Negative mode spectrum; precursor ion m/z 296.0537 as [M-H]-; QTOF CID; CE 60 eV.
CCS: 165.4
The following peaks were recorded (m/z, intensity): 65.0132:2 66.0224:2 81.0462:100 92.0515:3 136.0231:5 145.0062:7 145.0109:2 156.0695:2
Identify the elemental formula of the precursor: C12H14N3O2S2-. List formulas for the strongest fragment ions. 145.0062 C4H5N2O2S-, 136.0231 C7H6NS-, 92.0515 C6H6N-, 81.0462 C4H5N2-. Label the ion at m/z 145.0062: C4H5N2O2S-. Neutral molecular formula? C12H15N3O2S2. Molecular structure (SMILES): CSCc1ccccc1NS(=O)(=O)c1cnn(C)c1. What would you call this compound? 1-methyl-N-{2-[(methylsulfanyl)methyl]phenyl}-1H-pyrazole-4-sulfonamide.
